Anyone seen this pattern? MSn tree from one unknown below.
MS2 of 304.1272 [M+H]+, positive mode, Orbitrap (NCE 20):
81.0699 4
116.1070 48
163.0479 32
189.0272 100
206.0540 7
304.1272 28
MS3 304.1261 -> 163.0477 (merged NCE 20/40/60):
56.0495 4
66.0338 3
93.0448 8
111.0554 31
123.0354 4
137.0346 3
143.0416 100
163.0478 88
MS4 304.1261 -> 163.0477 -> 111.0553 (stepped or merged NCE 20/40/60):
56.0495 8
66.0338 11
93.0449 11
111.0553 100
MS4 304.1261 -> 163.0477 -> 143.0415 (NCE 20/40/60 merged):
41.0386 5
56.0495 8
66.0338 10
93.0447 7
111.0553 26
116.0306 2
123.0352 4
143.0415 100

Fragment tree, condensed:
C13H17F3N3O2+ -(C7H11NO2)-> C6H6F3N2+ -(FH)-> C6H5F2N2+
- Anyone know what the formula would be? C13H16F3N3O2
- Tentative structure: O=C(Nc1ccc(C(F)(F)F)nc1)NC1(CO)CCCC1
